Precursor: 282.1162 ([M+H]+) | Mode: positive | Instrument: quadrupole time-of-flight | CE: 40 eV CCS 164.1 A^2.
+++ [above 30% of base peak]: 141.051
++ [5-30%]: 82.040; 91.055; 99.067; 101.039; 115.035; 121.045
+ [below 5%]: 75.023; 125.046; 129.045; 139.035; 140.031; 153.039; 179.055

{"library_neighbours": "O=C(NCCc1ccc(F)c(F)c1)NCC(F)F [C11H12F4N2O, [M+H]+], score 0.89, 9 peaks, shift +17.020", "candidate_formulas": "C12H13F2N5O (+0.4 ppm), C14H16FNO4 (+9.2 ppm), C11H21Cl2N3O (+9.8 ppm); 21 CHNOPSFCl formulas within 10 ppm", "formula": "C12H13F2N5O", "diagnostic_ions": "91.055 = benzyl/tropylium", "rdbe": "8", "groups": "urea, benzene ring, aryl fluoride", "smiles": "CC(c1ccc(F)c(F)c1)n1cc(CNC(N)=O)nn1"}
